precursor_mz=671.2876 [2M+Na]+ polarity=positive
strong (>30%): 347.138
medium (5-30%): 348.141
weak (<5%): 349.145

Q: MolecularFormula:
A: C16H21FN2O4
Q: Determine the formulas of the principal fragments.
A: 347.138 C16H21FN2NaO4+
Q: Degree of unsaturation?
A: 7
Q: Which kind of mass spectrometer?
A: Bruker timsTOF Pro 2
Q: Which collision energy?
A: 40 eV
Q: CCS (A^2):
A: 246.8
